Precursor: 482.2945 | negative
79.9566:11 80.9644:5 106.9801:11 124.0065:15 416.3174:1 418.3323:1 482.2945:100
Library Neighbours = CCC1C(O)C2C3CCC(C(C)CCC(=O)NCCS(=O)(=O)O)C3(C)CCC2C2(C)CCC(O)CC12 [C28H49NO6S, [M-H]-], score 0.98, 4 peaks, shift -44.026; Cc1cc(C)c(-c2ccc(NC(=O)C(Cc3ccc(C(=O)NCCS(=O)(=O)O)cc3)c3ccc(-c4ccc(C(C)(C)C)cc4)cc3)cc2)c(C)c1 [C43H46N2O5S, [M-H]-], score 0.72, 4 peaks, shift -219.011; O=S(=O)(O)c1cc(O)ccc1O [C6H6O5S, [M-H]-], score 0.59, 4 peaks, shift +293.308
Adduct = [M-H]-
Neutral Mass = 483.3018
Formula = C26H45NO5S
Precursor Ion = C26H44NO5S-
Fragments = 124.0065 C2H6NO3S-, 106.9801 C2H3O3S-, 79.9566 O3S-
Diagnostic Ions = 124.0065 = taurine, 79.9566 = SO3 radical anion
Class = Lipids and lipid-like molecules > Steroids and steroid derivatives
Np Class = Terpenoids; Steroids; Cholane steroids
Groups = amide; alcohol; sulfonic acid; steroid-type tetracycle
Smiles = CC(CCC(=O)NCCS(=O)(=O)O)C1CCC2C3CCC4CC(O)CCC4(C)C3CCC12C
Name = Taurolithocholic acid
Main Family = Hominidae
Instrument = Orbitrap ID-X
Collision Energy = NCE 60%
